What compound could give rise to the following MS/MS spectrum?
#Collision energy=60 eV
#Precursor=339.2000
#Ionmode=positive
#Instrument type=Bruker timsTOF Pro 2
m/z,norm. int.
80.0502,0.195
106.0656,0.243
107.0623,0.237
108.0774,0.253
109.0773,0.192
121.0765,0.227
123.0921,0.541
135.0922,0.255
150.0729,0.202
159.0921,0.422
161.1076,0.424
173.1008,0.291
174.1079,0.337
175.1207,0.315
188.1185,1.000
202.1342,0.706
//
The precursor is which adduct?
[M+H]+
What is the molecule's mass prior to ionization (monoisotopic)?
338.1918
Peak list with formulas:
202.1342 C12H16N3+, 188.1185 C11H14N3+, 161.1076 C10H13N2+, 159.0921 C10H11N2+, 150.0729 C6H10F2NO+, 121.0765 C7H9N2+
What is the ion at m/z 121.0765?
C7H9N2+
Which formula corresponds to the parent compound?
C17H24F2N4O
Structural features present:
alcohol, tertiary amine, aniline nitrogen, piperazine, pyrimidine
Exam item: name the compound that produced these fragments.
3-(4-{2-cyclopropyl-5H,6H,7H-cyclopenta[d]pyrimidin-4-yl}piperazin-1-yl)-2,2-difluoropropan-1-ol
SMILES:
OCC(F)(F)CN1CCN(c2nc(C3CC3)nc3c2CCC3)CC1
